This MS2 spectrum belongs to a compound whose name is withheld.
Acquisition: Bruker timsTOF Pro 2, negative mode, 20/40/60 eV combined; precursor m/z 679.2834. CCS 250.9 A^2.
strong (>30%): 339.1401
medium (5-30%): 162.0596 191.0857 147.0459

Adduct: [2M-H]-
Formula: C16H24N2O4S
Smiles: CN(C(Cc1ccccc1)C(=O)O)S(=O)(=O)N1CCCCCC1
Name: 2-[(azepane-1-sulfonyl)(methyl)amino]-3-phenylpropanoic acid
